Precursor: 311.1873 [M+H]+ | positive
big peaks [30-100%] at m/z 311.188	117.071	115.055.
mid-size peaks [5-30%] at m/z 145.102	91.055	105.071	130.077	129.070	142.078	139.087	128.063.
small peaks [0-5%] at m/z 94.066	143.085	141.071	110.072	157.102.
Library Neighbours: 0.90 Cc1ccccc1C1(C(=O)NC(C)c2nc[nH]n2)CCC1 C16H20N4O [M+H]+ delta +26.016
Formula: C18H22N4O
Fragments: 145.102 C11H13+; 142.078 C11H10+; 130.077 C10H10+; 129.070 C10H9+; 117.071 C9H9+; 115.055 C9H7+; 105.071 C8H9+; 91.055 C7H7+
Name: 2-(4-cyclopropyl-1H-1,2,3-triazol-1-yl)-N-{[1-(2-methylphenyl)cyclopropyl]methyl}acetamide
Smiles: Cc1ccccc1C1(CNC(=O)Cn2cc(C3CC3)nn2)CC1
Instrument: Bruker timsTOF Pro 2
Collision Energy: stepped 20/40/60 eV
Ccs: 176.9
